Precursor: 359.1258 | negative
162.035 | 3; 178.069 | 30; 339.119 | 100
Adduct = [M-H]-
Neutral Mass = 360.1319
Formula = C16H22F2N2O3S
Fragments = 339.119 C16H20FN2O3S-
Smiles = Fc1ccc(C(C)CC(=O)NC2CCCN(S(C)(=O)=O)C2)c(F)c1
Name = 3-(2,4-difluorophenyl)-N-(1-methanesulfonylpiperidin-3-yl)butanamide
Instrument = Bruker timsTOF Pro 2
Collision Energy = 20/40/60 eV combined
Ccs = 180.3
